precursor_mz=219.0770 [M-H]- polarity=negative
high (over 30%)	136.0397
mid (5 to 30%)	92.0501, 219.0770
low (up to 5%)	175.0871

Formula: C11H12N2O3
Fragments: 175.0871 C10H11N2O-, 136.0397 C7H6NO2-, 92.0501 C6H6N-
Smiles: O=C(Nc1cccc(C(=O)O)c1)NC1CC1
Instrument: Orbitrap ID-X
Collision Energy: NCE 15%
